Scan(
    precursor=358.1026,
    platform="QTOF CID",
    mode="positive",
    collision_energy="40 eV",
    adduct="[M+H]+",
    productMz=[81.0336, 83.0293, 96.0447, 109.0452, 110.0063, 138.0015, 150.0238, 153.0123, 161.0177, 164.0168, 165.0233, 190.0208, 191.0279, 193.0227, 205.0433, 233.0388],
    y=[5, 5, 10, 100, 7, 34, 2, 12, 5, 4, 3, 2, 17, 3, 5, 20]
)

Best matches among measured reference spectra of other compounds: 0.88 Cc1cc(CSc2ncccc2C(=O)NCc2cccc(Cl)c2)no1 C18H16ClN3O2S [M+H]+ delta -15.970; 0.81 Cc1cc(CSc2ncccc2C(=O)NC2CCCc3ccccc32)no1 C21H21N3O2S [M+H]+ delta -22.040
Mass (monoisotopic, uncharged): 357.0947
Which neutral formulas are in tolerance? C18H16FN3O2S (+1.7 ppm), C19H17FNO3P (+6.5 ppm), C11H17F2N3O8 (-8.5 ppm), C12H15N5O8 (+9.1 ppm); 102 CHNOPSFCl formulas within 10 ppm
Predicted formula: C18H16FN3O2S
Fragment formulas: 205.0433 C10H9N2OS+; 165.0233 C8H7NOS+; 164.0168 C8H6NOS+; 110.0063 C5H4NS+; 109.0452 C7H6F+; 96.0447 C5H6NO+; 81.0336 C5H5O+
Characteristic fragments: 109.0452 = fluorobenzyl
Enter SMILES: Cc1cc(CSc2ncccc2C(=O)NCc2ccc(F)cc2)no1
